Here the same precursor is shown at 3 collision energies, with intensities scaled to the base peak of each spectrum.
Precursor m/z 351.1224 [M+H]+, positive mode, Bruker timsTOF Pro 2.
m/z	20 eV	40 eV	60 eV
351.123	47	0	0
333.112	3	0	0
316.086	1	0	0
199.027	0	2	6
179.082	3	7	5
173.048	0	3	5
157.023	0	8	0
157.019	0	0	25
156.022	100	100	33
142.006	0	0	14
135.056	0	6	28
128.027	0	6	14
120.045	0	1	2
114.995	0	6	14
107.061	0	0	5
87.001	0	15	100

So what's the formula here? C16H19ClN4O3
Q: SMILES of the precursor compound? COc1ncc(CNC(=O)c2n[nH]c3c2CC(C)OC3C)cc1Cl
